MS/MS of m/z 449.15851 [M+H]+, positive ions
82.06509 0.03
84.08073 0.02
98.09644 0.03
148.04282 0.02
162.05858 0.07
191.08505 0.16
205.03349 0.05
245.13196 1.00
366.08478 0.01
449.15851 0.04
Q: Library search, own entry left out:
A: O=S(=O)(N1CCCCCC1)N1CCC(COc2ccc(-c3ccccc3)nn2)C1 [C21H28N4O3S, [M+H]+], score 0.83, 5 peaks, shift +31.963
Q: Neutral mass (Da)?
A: 448.1504
Q: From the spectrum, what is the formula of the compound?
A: C17H23F3N6O3S
Q: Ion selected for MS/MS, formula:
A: C17H24F3N6O3S+
Q: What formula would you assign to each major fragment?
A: 205.03349 C6H4F3N4O+; 98.09644 C6H12N+
Q: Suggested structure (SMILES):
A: O=S(=O)(N1CCCCCC1)N1CCC(COc2ccc3nnc(C(F)(F)F)n3n2)C1
Q: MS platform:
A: Orbitrap ID-X
Q: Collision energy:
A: 30% (normalized)
